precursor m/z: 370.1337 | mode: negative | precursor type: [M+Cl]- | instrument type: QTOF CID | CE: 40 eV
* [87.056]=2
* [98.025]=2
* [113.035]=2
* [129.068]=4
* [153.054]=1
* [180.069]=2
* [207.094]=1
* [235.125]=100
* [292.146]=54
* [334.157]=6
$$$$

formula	C17H22FN3O3
smiles	CC(=O)NCC(=O)NCC(=O)NC(c1ccc(F)cc1)C1CCC1
name	N-({[cyclobutyl(4-fluorophenyl)methyl]carbamoyl}methyl)-2-acetamidoacetamide
